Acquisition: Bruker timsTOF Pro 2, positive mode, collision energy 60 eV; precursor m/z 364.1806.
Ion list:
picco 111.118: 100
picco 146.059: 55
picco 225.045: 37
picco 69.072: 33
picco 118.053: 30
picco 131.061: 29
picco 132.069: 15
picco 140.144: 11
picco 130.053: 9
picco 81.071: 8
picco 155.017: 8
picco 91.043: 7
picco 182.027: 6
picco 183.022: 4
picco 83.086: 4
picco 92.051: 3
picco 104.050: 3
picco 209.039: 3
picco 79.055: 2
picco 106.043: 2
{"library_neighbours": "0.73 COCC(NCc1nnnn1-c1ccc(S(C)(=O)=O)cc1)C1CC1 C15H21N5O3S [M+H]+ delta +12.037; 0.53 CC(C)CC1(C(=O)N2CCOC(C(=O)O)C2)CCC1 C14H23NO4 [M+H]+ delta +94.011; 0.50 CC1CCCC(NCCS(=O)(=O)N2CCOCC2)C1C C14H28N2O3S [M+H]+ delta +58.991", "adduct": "[M+H]+", "neutral_mass": "363.1729", "formula": "C17H25N5O2S", "fragments": "140.144 C9H18N+, 111.118 C8H15+, 69.072 C5H9+", "groups": "sulfone, secondary amine, benzene ring", "smiles": "CC1(C)CCCCC1NCc1nnnn1-c1ccc(S(C)(=O)=O)cc1"}
